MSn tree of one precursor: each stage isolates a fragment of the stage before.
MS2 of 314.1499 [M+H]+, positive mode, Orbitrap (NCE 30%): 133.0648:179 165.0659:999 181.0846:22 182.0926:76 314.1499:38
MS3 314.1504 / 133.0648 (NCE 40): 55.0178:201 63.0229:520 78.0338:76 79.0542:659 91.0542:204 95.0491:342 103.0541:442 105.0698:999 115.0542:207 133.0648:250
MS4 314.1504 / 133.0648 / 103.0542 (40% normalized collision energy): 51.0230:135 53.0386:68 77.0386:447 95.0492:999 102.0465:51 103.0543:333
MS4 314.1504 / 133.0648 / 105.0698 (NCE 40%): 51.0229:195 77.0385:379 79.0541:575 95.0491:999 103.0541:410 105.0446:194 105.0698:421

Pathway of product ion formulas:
C17H20N3O3+, minus C8H11N3O2 gives C9H9O+, minus CH2O gives C8H7+
C17H20N3O3+, minus C8H11N3O2 gives C9H9O+, minus CO gives C8H9+
- Provide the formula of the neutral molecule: C17H19N3O3
- Predicted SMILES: C(=O)(NCc1ccnc(OC)c1)NC1c2ccccc2CC1O
